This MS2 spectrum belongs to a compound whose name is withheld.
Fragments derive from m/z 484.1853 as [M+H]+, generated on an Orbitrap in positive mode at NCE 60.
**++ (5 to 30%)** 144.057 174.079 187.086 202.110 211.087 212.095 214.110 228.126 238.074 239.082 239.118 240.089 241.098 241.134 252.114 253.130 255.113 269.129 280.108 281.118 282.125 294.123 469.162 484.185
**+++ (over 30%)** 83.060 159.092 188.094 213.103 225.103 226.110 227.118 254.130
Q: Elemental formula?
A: C26H24F3N3O3
Q: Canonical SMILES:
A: COc1cc(C=C2CCC3COCC(c4cc(F)c(F)c(F)c4)N3C2=O)ccc1-n1cnc(C)c1
Q: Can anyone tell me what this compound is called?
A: gamma-Secretase Modulators
